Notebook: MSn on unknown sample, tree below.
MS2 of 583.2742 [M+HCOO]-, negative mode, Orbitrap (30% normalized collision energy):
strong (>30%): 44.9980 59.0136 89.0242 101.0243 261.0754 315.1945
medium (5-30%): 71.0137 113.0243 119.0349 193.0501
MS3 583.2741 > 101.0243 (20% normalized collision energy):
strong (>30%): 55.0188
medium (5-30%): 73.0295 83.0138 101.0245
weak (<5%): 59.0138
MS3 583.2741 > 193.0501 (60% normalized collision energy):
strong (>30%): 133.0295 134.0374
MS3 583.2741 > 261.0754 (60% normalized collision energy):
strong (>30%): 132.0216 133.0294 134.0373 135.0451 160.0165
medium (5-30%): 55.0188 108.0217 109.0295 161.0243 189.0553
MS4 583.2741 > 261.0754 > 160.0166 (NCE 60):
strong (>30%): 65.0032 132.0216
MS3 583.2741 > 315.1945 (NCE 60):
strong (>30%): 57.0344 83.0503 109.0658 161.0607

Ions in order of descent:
C29H43O12- -(C25H38O9)-> C4H5O3-
C29H43O12- -(C9H16O9)-> C20H27O3-
{"formula": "C28H42O10", "smiles": "CC(=O)OC12CC(C)C(O)C1C=C(COC1OC(CO)C(O)C(O)C1O)CCC1C(C=C(C)C2=O)C1(C)C"}
